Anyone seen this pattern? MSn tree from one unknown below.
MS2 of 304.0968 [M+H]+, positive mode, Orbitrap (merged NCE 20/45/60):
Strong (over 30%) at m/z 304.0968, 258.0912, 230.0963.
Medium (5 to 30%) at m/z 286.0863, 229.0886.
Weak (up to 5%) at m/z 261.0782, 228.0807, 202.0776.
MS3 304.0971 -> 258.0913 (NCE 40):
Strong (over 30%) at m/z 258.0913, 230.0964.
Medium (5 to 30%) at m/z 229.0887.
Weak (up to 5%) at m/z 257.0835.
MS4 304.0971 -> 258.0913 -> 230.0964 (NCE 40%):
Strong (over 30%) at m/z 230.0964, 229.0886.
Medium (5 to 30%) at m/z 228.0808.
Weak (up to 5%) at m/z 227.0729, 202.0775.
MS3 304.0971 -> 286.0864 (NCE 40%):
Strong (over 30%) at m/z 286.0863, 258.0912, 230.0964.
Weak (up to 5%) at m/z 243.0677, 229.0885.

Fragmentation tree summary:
C19H14NO3+ -(CH2O2)-> C18H12NO+ -(CO)-> C17H12N+
C19H14NO3+ -(H2O)-> C19H12NO2+
Deduce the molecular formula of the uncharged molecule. C19H13NO3. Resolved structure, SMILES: Cc1ccc2cc(-c3nc4ccccc4cc3C(=O)O)oc2c1.
